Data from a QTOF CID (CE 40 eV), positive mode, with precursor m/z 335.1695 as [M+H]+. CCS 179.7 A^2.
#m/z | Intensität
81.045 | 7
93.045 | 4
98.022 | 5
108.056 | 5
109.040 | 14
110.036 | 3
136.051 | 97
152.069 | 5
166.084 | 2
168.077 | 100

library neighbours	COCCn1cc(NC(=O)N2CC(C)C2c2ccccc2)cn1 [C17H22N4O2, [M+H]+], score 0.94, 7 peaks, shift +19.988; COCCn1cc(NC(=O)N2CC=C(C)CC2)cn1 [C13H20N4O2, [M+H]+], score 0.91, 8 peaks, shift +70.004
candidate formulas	C15H26O8 (-1.6 ppm), C14H21F3N4O2 (+1.7 ppm), C17H18N8 (-9.6 ppm); 38 CHNOPSFCl formulas within 10 ppm
formula	C14H21F3N4O2
fragments	168.077 C7H10N3O2+; 136.051 C6H6N3O+; 109.040 C5H5N2O+
smiles	C(F)(F)(F)C1CC(C)CCN1C(=O)Nc1cnn(CCOC)c1
